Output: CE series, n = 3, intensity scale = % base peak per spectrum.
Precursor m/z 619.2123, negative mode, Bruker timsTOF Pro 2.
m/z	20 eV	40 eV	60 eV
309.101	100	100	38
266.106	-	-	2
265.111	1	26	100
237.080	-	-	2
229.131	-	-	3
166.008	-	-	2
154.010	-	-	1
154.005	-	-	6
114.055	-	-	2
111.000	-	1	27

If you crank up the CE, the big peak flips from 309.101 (C15H18ClN2O3-) to 265.111 (C14H18ClN2O-).
adduct: [2M-H]-
fragments: 309.101 C15H18ClN2O3-, 265.111 C14H18ClN2O-, 111.000 C6H4Cl-
formula: C15H19ClN2O3
smiles: Clc1ccc(C(=O)N2CCCN(C(C)C(=O)O)CC2)cc1
